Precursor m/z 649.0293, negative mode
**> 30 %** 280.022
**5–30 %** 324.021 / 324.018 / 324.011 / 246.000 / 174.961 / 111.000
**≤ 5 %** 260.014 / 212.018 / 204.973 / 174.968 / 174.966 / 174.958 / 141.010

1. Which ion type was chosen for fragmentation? [2M-H]-
2. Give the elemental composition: C11H13ClFNO5S
3. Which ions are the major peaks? 246.000 C9H9ClNO3S-
4. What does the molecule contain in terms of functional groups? carboxylic acid; methoxy; sulfonamide; benzene ring; aryl chloride
5. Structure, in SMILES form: COc1c(C(=O)O)cc(Cl)cc1S(=O)(=O)NCCCF
6. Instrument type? Bruker timsTOF Pro 2
7. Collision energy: 20/40/60 eV combined
8. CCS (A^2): 227.9
